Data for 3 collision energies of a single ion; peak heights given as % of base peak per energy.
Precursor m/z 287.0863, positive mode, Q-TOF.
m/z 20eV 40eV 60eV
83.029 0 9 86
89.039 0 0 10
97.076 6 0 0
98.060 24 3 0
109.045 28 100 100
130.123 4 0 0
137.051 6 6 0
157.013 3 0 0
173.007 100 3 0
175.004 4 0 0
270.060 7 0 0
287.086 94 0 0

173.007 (C7H6FO2S+) is most intense at low collision energy but is overtaken by 109.045 (C7H6F+) at high collision energy.
Adduct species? [M+H]+. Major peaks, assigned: 173.007 C7H6FO2S+; 109.045 C7H6F+; 98.060 C5H8NO+; 89.039 C7H5+. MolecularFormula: C12H15FN2O3S. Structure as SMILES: N(C1CCC(=O)NC1)S(=O)(=O)c1ccc(F)c(C)c1.
